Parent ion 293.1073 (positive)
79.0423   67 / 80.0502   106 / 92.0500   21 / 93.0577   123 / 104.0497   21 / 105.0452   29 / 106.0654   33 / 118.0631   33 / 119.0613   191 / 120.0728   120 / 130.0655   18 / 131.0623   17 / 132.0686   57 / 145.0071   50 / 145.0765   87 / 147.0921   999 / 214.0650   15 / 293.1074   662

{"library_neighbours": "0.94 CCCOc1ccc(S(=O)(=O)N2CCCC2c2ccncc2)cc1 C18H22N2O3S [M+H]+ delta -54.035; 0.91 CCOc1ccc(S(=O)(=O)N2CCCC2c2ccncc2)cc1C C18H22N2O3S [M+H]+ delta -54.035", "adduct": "[M+H]+", "formula": "C13H16N4O2S", "fragments": "147.0921 C9H11N2+, 145.0765 C9H9N2+, 145.0071 C4H5N2O2S+, 132.0686 C8H8N2+, 119.0613 C7H7N2+, 93.0577 C6H7N+, 80.0502 C5H6N+, 79.0423 C5H5N+", "rdbe": "8", "smiles": "Cn1cc(S(=O)(=O)N2CCCC2c2ccncc2)cn1", "name": "4-{1-[(1-methyl-1H-pyrazol-4-yl)sulfonyl]pyrrolidin-2-yl}pyridine", "instrument": "Bruker timsTOF Pro 2", "collision_energy": "20/40/60 eV combined", "ccs": "169.5"}
